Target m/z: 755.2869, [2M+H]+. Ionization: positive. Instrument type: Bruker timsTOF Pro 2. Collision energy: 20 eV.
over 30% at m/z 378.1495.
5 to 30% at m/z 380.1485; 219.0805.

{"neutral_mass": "377.1409", "formula": "C18H23N3O4S", "smiles": "CNC(=O)C1CCS(=O)(=O)C12CN(C(=O)NC1Cc3ccccc3C1)C2"}
